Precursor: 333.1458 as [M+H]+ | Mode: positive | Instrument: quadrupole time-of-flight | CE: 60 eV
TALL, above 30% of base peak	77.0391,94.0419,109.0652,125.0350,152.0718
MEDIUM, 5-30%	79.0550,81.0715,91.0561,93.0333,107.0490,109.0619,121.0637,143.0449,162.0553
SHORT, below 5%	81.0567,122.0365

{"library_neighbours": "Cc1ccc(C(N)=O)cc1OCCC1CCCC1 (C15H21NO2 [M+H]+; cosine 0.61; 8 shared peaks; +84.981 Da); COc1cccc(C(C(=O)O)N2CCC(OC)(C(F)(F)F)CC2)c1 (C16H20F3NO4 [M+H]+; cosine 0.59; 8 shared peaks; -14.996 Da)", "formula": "C17H20N2O5", "diagnostic_ions": "91.0561 = benzyl/tropylium, 77.0391 = phenyl", "groups": "carboxylic acid; amide; methoxy; benzene ring", "smiles": "COc1cccc(C(NC(=O)c2cc(C(C)(C)C)on2)C(=O)O)c1", "name": "2-[(5-tert-butyl-1,2-oxazol-3-yl)formamido]-2-(3-methoxyphenyl)acetic acid"}
